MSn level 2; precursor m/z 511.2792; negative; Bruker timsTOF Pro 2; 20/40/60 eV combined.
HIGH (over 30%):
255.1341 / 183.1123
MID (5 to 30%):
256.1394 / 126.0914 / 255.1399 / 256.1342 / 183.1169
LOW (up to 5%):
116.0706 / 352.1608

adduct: [2M-H]-
neutral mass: 256.1423
formula: C12H20N2O4
fragments: 255.1341 C12H19N2O4-; 183.1123 C9H15N2O2-; 126.0914 C7H12NO-
groups: carboxylic acid; amide; lactam
smiles: O=C(O)CCN(CC)C(=O)C1CCN(C)C(=O)C1
